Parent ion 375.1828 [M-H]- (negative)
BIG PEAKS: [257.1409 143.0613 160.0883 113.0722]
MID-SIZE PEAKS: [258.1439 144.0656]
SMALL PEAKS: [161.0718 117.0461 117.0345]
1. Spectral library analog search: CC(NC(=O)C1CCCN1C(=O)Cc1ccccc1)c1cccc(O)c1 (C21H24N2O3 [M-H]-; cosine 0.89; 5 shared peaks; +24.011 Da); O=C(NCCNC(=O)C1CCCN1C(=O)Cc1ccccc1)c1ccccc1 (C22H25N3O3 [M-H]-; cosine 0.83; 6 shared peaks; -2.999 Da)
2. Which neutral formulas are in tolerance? C22H24N4O2 (+0.4 ppm), C11H29FN6O5S (-0.9 ppm), C12H31ClFN6O2P (-4.8 ppm), C13H31Cl2FN6O (-5.2 ppm); 68 CHNOPSFCl formulas within 10 ppm
3. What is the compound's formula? C22H24N4O2
4. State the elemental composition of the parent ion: C22H23N4O2-
5. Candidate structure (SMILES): CC(NC(=O)C1CCCN1C(=O)Cc1ccccc1)c1nc2ccccc2[nH]1
6. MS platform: Bruker timsTOF Pro 2
7. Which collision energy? 40 eV
8. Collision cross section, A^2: 194.6
